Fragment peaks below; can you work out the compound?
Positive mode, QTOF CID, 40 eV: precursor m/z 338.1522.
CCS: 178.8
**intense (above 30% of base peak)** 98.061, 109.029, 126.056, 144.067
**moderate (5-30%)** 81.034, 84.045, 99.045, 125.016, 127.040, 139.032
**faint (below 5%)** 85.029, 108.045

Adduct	[M+H]+
Fragments	144.067 C6H10NO3+, 126.056 C6H8NO2+, 109.029 C6H5O2+
Formula	C18H24ClNO3
Rdbe	7
Smiles	CC(C)C(C)(Cc1ccc(Cl)cc1)NC(=O)CC1COC(=O)C1
